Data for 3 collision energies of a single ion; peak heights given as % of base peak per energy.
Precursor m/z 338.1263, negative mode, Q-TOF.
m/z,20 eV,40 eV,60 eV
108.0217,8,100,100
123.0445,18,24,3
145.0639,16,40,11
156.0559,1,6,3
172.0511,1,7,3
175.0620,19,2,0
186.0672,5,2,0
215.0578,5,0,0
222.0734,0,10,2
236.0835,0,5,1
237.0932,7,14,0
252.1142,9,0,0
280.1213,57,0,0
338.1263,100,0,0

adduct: [M-H]-
fragments: 280.1213 C15H14N5O-; 123.0445 C7H7O2-
formula: C17H17N5O3
smiles: COc1ccccc1OCC(=O)Nc1cccc(-n2nnnc2C)c1
